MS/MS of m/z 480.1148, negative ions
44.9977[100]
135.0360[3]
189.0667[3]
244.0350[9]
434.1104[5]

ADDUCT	[M+HCOO]-
CANDIDATE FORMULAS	C22H18FN5O2S (+0.2 ppm), C11H21ClF3N9O2S (-3.1 ppm), C20H23FN3O3PS (-3.6 ppm), C16H29Cl2FNO5P (+5.0 ppm); 116 CHNOPSFCl formulas within 5 ppm
FORMULA	C22H18FN5O2S
SMILES	NC(=O)c1cccc(CCNC(=O)c2nc(-c3cccs3)n(-c3cccc(F)c3)n2)c1
INSTRUMENT	Orbitrap ID-X
COLLISION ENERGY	stepped or merged NCE 15/20/60
